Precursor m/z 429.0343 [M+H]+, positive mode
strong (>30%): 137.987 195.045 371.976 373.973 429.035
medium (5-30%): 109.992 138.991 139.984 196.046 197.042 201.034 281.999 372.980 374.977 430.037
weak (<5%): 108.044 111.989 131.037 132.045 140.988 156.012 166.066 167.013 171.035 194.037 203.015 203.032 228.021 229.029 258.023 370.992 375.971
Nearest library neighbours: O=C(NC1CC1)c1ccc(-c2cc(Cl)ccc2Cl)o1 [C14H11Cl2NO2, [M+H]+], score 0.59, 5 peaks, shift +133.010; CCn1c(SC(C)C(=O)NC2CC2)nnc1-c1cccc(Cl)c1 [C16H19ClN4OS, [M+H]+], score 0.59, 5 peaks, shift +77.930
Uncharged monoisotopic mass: 428.0267
Proposed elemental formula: C17H17ClN2O5S2
For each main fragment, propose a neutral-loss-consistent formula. 371.976 C14H11ClNO5S2+, 258.023 C13H8NO3S+, 194.037 C10H9ClNO+
Candidate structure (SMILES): CS(=O)(=O)c1ccc(NS(=O)(=O)c2ccc(Cl)c(C(=O)N3CCC3)c2)cc1
Instrument: Bruker timsTOF Pro 2
Which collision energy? 20/40/60 eV combined
CCS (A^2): 186.1
